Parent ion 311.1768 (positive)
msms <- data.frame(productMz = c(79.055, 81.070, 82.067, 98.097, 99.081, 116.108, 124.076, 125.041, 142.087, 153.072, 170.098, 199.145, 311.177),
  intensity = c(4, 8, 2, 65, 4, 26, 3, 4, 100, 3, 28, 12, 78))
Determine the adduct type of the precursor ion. [M+H]+. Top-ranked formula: C16H23FN2O3. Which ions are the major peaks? 199.145 C10H19N2O2+; 170.098 C9H13FNO+; 142.087 C7H12NO2+; 125.041 C7H6FO+; 116.108 C6H14NO+; 99.081 C6H11O+; 98.097 C6H12N+; 81.070 C6H9+. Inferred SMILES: CC(COc1ccc(F)cc1)NC(=O)N1CCC(C)C(O)C1. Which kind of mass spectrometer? Bruker timsTOF Pro 2. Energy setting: stepped 20/40/60 eV. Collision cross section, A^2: 173.9.
